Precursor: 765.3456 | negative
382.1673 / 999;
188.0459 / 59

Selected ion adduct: [2M-H]-. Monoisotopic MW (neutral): 383.1758. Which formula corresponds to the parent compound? C20H22FN5O2. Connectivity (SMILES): Cc1[nH]c2ccnn2c(=O)c1CC(=O)N1CCN(c2ccccc2F)CC1C. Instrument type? Bruker timsTOF Pro 2. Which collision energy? 40 eV. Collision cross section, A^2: 259.3.
